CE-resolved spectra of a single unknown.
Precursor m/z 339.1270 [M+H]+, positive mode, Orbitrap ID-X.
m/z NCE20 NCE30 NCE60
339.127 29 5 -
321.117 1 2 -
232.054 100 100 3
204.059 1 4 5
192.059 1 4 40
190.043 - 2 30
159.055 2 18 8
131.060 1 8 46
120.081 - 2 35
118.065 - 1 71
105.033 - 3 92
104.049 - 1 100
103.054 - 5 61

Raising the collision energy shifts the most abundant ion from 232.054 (C11H10N3OS+) to 104.049 (C7H6N+).
1. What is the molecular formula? C18H18N4OS
2. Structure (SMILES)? Cc1ccc(NC(=O)CSc2nnc(-c3ccccc3)n2C)cc1
